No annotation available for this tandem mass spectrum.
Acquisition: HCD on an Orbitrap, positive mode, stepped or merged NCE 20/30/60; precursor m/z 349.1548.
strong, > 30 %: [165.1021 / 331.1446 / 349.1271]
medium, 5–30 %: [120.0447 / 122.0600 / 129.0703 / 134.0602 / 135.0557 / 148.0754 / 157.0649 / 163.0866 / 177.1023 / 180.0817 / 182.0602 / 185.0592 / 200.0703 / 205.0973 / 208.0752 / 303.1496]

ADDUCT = [M+H]+
FORMULA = C21H20N2O3
GROUPS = amide; benzene ring
SMILES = CCOc1cccc(C=NNC(=O)COc2ccc3ccccc3c2)c1
NAME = N'-(3-ethoxybenzylidene)-2-(2-naphthyloxy)acetohydrazide
